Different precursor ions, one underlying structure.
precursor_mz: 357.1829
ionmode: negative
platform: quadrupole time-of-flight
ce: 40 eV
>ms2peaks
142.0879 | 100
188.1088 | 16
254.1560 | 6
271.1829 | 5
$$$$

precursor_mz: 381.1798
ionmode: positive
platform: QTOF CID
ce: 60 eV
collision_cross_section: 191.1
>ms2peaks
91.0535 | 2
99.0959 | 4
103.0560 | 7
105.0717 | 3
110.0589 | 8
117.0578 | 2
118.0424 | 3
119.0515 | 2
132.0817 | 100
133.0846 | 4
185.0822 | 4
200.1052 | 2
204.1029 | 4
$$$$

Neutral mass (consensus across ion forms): 358.1902 from 357.1829 as [M-H]-; 358.1906 from 381.1798 as [M+Na]+
Formula: C20H26N2O4
Fragments: from the [M-H]- precursor, 271.1829 C17H23N2O-; 254.1560 C17H20NO-; 188.1088 C12H14NO-; 142.0879 C7H12NO2-
Smiles: CC(=O)N1CCc2ccccc2C1CC(=O)N1CC(C(=O)O)CC1(C)C
